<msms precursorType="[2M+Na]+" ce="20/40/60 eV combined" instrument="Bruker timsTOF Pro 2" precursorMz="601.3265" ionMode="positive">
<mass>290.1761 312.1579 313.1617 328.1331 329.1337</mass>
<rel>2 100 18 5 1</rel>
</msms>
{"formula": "C17H23NO3", "rdbe": "7"}
